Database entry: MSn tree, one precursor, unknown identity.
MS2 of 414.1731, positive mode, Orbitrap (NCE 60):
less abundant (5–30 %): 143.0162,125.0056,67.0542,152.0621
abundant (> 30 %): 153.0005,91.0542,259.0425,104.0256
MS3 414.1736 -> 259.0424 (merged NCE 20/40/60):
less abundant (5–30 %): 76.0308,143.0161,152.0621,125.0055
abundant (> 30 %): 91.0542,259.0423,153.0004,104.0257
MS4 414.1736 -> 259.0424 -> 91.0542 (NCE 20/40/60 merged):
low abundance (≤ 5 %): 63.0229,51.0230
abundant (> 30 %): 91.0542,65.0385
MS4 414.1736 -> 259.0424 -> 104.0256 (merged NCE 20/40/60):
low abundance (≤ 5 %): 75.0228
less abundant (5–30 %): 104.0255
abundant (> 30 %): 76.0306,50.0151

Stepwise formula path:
C23H28NO4S+ -(C9H17NO)-> C14H11O3S+ -(C7H4O3S)-> C7H7+
C23H28NO4S+ -(C9H17NO)-> C14H11O3S+ -(C7H7O2S)-> C7H4O+
1. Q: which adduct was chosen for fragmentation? [M+H]+
2. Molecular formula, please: C23H27NO4S
3. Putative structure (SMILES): CC1(CNC(=O)c2cccc(S(=O)(=O)Cc3ccccc3)c2)CCOC1C1CC1
